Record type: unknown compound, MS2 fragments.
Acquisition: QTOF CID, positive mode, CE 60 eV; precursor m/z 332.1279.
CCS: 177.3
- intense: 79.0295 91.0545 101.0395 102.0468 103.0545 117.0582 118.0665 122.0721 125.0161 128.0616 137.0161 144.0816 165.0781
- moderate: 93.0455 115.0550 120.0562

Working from [M+H]+: M = 332.1279 - 1.0073 = 331.1206 Da.
Taking C16H18ClN5O from the 58 candidates at 10 ppm (+1.9 ppm error, RDBE 10).
Breaking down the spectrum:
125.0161 C7H6Cl+, loss of C9H13N5O; chlorobenzyl
122.0721 C6H8N3+, loss of C10H11ClN2O
117.0582 C8H7N+, loss of C8H12ClN4O
102.0468 C8H6+, loss of C8H13ClN5O
101.0395 C8H5+, loss of C8H14ClN5O
Parts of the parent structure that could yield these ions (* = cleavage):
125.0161 *C(*)c1ccccc1Cl
Taken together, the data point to CN1CCN(c2ccc(C(N)=O)nn2)CC1c1ccccc1Cl (C16H18ClN5O).
